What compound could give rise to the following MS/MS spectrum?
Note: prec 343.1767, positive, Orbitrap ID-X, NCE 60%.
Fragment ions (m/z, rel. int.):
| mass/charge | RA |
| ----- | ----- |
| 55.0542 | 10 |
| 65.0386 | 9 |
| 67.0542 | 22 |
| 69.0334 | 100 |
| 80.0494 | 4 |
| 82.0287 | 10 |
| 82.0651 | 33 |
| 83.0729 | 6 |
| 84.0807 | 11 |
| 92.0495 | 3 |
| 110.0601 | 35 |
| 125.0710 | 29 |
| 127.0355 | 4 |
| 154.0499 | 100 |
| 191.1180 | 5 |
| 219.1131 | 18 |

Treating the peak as [M+H]+ leaves a neutral of 343.1767 - 1.0073 = 342.1694 Da.
Candidates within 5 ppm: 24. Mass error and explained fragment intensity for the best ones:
C18H22N4O3 +0.7 ppm, 99%
C13H25F3N4OS -2.0 ppm, 92%
C15H23FN4O4 -2.7 ppm, 99%
C16H27N2O4P -4.2 ppm, 99%
C17H27ClN2O3 -4.7 ppm, 95%
Coverage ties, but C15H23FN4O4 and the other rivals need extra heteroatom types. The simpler C18H22N4O3 is right (+0.7 ppm; RDBE 10).
Subformula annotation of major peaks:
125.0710 C6H9N2O+, loss of C12H14N2O2
110.0601 C6H8NO+, loss of C12H15N3O2
82.0651 C5H8N+, loss of C13H15N3O3
69.0334 C4H5O+, loss of C14H18N4O2
67.0542 C5H7+, loss of C13H16N4O3
Fragmentation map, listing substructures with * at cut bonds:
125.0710 *Oc1nc(C)cc(C)n1
110.0601 *c1cc(C2CC2)on1
82.0651 *C1CCCN(*)C1
It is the C18H22N4O3 compound drawn as n1oc(C2CC2)cc1C(=O)N1CCCC(Oc2nc(C)cc(C)n2)C1.
